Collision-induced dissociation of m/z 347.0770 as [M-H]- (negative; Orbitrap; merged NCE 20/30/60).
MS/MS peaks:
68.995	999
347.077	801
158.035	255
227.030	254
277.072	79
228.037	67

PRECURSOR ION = C16H10F3N4O2-
FRAGMENTS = 277.072 C15H9N4O2-; 68.995 CF3-
FORMULA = C16H11F3N4O2
SMILES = Cc1ccc(-c2noc(-c3ccccc3NC(=O)C(F)(F)F)n2)cn1
